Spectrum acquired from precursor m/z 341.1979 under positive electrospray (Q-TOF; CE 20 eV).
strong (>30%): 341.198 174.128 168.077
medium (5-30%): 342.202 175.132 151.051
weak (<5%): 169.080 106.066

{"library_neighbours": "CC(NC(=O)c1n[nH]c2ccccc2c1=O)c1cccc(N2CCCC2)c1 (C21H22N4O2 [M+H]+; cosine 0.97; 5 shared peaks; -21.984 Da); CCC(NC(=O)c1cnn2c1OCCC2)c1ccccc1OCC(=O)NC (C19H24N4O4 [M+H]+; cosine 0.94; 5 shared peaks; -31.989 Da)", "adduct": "[M+H]+", "neutral_mass": "340.1899", "formula": "C19H24N4O2", "fragments": "174.128 C12H16N+, 168.077 C7H10N3O2+, 151.051 C7H7N2O2+", "groups": "amide; pyridine", "smiles": "Cc1nc(C(=O)NC(c2cccnc2)C2CCCCC2)c(=O)[nH]c1C"}
